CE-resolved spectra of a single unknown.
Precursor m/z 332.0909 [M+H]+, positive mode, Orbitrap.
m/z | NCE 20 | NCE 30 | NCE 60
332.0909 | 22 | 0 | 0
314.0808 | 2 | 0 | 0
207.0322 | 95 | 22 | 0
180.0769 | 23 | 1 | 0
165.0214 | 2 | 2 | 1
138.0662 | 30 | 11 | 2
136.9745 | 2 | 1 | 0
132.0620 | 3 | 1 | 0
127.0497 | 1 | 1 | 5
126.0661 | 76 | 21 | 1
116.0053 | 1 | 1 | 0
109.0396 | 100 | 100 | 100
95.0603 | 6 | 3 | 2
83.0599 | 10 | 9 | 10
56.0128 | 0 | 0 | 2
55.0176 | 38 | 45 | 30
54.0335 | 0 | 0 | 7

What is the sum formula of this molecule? C15H14ClN5O2
Give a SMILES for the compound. Cn1nccc1C(=O)NCCc1nc(-c2cccc(Cl)c2)no1
